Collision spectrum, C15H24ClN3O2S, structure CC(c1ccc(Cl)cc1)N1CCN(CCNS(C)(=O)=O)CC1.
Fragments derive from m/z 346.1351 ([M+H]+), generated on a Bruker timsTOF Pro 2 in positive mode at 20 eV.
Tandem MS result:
208.112 : 100
346.135 : 61 (C15H25ClN3O2S+)
139.031 : 52 (C8H8Cl+)
206.096 : 7
CCS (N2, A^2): 174.8
